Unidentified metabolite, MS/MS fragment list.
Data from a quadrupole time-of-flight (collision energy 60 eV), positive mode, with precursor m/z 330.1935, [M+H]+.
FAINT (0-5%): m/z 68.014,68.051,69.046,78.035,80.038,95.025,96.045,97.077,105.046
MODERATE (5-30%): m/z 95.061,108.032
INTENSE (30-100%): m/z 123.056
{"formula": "C17H23N5O2", "smiles": "CCc1c(C(=O)NCc2noc(C3CC3)n2)cnn1C1CCCC1"}
